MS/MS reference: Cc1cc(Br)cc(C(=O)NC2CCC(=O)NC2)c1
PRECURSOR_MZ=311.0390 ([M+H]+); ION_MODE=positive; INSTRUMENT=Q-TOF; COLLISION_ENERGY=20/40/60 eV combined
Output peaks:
High: 196.961 168.965
Mid: 311.040 294.013 90.047 89.039
Low: 293.029 195.976 116.070 99.045 98.061
Collision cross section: 171.1
